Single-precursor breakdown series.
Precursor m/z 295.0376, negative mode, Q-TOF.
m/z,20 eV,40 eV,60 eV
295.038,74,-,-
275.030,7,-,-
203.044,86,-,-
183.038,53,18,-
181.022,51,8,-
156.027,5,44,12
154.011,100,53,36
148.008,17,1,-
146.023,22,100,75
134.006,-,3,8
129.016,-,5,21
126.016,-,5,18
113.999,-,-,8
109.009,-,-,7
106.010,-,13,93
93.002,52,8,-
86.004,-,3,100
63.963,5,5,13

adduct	[M-H]-
fragments	203.044 C8H6F3N2O-; 183.038 C8H5F2N2O-; 181.022 C8H3F2N2O-; 156.027 C7H4F2NO-; 154.011 C7H2F2NO-; 148.008 C4H6NO3S-; 146.023 C6H3F3N-; 126.016 C6H2F2N-
formula	C10H11F3N2O3S
smiles	CCS(=O)(=O)NCC(=O)Nc1ccc(F)c(F)c1F
